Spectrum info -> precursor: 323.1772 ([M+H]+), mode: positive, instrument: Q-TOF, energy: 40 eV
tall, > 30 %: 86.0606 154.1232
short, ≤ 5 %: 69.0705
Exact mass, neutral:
322.1693
Molecular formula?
C17H23FN2O3
What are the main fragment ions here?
154.1232 C9H16NO+, 86.0606 C4H8NO+, 69.0705 C5H9+
Groups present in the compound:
amide, methoxy, tertiary amine, benzene ring, morpholine, aryl fluoride
SMILES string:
COc1cc(NC(=O)C2COCCN2CC2CCC2)ccc1F
